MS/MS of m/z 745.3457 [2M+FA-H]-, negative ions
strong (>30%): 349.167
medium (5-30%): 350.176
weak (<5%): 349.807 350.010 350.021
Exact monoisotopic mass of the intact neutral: 350.1743
Neutral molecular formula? C20H22N4O2
Which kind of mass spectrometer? Bruker timsTOF Pro 2
CE: 60 eV
Collision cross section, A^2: 269.7
